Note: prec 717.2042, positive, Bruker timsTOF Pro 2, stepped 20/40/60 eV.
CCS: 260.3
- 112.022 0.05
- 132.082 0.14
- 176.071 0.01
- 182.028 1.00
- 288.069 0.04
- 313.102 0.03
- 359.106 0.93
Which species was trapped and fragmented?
[2M+H]+
What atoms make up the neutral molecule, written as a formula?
C18H18N2O4S
Label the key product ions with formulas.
182.028 C8H8NO2S+; 132.082 C9H10N+; 112.022 C5H6NS+
Please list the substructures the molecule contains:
carboxylic acid, amide, benzene ring, thiophene
SMILES:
CC(=O)NCc1ccc(C(=O)N2Cc3ccccc3CC2C(=O)O)s1
